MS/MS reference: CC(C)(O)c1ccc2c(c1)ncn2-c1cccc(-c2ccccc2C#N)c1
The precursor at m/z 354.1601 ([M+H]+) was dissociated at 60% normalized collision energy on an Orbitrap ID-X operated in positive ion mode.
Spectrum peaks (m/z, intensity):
[
59.0489: 11 [C3H7O+];
296.1186: 45 [C20H14N3+];
336.1495: 13 [C23H18N3+];
338.1291: 100 [C22H16N3O+];
354.1600: 10 [C23H20N3O+]
]
